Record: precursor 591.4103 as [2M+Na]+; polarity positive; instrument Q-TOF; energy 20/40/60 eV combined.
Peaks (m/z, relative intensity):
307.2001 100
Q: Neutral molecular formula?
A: C15H28N2O3
Q: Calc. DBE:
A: 3
